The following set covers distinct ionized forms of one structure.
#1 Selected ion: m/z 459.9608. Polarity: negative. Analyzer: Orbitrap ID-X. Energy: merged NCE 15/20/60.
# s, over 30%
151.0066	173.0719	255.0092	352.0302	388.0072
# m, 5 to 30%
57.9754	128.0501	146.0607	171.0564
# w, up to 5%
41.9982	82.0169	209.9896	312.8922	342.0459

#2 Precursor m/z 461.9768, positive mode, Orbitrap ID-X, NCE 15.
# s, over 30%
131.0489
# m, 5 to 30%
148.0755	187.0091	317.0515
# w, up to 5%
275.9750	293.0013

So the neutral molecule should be 460.9681 from 459.9608 as [M-H]-; 460.9695 from 461.9768 as [M+H]+.
Q: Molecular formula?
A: C18H15Cl4N3OS
Q: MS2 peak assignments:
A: from the [M+H]+ precursor, 187.0091 C7H8ClN2S+; 148.0755 C9H10NO+; 131.0489 C9H7O+
Q: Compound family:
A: Cinnamic acids and derivatives / Cinnamic acid amides
Q: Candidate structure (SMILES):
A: O=C(C=Cc1ccccc1)NC(NC(=S)Nc1ccc(Cl)cc1)C(Cl)(Cl)Cl
